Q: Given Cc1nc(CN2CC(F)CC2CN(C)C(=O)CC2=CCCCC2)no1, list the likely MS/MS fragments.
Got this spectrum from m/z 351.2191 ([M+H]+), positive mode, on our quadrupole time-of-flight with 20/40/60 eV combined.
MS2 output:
High (30-100%): 94.065, 95.086, 114.071, 224.145, 267.187, 351.220
Mid (5-30%): 96.082, 102.071, 123.080, 145.114, 156.093, 198.104, 247.181
Ion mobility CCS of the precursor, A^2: 184.5
